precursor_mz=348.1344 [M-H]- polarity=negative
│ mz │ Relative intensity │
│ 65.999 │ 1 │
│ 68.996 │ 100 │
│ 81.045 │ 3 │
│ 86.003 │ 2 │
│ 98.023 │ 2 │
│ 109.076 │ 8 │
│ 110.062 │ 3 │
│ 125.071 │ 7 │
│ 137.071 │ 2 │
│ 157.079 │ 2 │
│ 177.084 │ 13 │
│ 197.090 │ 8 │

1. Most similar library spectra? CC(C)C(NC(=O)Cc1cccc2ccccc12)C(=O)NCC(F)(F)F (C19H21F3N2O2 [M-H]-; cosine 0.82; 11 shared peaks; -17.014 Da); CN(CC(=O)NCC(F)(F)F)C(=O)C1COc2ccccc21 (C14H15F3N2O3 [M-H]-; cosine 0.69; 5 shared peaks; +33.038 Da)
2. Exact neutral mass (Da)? 349.1413
3. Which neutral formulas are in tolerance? C15H19F4N3O2 (+1.0 ppm), C9H22ClF2N7O3 (-6.9 ppm), C18H24NO4P (-7.5 ppm); 64 CHNOPSFCl formulas within 10 ppm
4. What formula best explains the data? C15H19F4N3O2
5. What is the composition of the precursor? C15H18F4N3O2-
6. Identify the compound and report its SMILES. C(=O)(NCC(F)(F)F)C(CCC)NC(=O)NCc1ccc(F)cc1
7. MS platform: Bruker timsTOF Pro 2
8. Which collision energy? 60 eV
9. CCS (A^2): 178.4
